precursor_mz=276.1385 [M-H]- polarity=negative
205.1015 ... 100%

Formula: C11H23N3O3S
Fragments: 205.1015 C8H17N2O2S-
Smiles: CCNC(=O)N1CCCCC1CCNS(C)(=O)=O
Instrument: Bruker timsTOF Pro 2
Collision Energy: 20 eV
Ccs: 164.5
